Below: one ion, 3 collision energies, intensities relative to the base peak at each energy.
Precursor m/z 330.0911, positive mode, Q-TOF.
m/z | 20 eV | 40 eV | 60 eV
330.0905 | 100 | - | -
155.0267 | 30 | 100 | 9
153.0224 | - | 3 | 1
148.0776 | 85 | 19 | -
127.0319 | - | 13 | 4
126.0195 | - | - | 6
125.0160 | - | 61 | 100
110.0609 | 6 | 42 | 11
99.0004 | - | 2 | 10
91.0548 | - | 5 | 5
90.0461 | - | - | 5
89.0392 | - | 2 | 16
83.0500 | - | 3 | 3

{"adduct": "[M+H]+", "fragments": "148.0776 C6H11FNO2+, 89.0392 C4H6FO+", "formula": "C15H17ClFNO4", "smiles": "COc1ccc(Cl)cc1CC(=O)N1CCC(CF)(C(=O)O)C1"}
